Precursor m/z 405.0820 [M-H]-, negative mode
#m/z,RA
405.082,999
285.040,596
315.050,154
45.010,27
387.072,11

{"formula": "C19H18O10", "rdbe": "11", "np_class": "Shikimates and Phenylpropanoids; Xanthones", "groups": "phenol, alcohol, benzene ring", "smiles": "O=c1c2cc(O)ccc2oc2cc(O)c(C3OC(CO)C(O)C(O)C3O)c(O)c12", "name": "Neolancerin", "reported_from": "Hypericum sampsonii", "instrument": "Orbitrap ID-X", "collision_energy": "NCE 20"}
